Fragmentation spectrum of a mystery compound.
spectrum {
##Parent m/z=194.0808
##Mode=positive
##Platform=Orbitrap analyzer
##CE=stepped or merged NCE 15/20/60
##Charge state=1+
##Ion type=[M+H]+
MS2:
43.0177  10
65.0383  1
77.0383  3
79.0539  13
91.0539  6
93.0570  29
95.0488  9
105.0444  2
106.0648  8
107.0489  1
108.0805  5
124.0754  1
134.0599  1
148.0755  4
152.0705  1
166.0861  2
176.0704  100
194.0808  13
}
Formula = C10H11NO3
Name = 3-acetamido-4-methylbenzoic acid
Smiles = CC(=O)Nc1cc(C(=O)O)ccc1C
